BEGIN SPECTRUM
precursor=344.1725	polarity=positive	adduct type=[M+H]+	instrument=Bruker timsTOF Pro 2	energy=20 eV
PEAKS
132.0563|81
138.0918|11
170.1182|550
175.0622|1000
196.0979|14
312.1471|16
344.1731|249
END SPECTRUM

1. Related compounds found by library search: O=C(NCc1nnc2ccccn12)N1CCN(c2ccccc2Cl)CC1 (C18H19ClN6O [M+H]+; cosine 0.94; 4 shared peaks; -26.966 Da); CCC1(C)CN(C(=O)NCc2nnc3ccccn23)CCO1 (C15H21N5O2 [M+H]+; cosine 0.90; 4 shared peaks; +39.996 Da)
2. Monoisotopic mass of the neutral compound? 343.1644
3. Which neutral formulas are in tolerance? C11H27Cl2N7O (-0.6 ppm), C17H21N5O3 (+2.3 ppm), C9H26ClN9OS (-5.0 ppm); 41 CHNOPSFCl formulas within 10 ppm
4. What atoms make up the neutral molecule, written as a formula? C17H21N5O3
5. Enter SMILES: n1nc(CNC(=O)N2CCC3(CC2)CC3C(=O)OC)n2ccccc12
